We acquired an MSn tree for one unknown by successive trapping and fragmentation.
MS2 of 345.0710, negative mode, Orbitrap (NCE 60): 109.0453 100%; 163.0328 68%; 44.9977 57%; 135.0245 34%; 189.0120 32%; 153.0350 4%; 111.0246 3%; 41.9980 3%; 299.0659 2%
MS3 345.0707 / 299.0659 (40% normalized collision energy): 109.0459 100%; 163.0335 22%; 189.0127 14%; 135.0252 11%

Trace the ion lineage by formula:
C17H14FN2O3S-, minus CH2O2 gives C16H12FN2OS-
- Ion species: [M+HCOO]-
- What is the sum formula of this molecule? C16H13FN2OS
- What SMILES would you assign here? n1c(C)sc2cc(NC(=O)Cc3ccc(F)cc3)ccc12
